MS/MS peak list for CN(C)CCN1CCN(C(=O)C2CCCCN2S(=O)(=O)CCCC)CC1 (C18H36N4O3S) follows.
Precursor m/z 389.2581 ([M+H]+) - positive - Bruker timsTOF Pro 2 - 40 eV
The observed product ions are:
389.2591 2 C18H37N4O3S+
346.1995 8
344.2005 84 C16H30N3O3S+
206.1027 7
204.1058 100 C9H18NO2S+
148.0436 13 C5H10NO2S+
140.1441 2 C9H18N+
113.1078 9 C6H13N2+
112.1005 3 C6H12N2+
84.0810 35 C5H10N+
72.0810 55 C4H10N+
70.0650 3 C4H8N+
CCS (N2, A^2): 186.6
